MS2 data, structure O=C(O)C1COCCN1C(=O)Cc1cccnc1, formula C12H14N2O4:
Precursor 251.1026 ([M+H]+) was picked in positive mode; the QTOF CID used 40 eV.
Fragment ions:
strong (>30%): 92.0496 [C6H6N+] 93.0574 [C6H7N+] 120.0448 [C7H6NO+] 138.0555 [C7H8NO2+]
medium (5-30%): 86.0599 [C4H8NO+]
weak (<5%): 110.0602 [C6H8NO+]
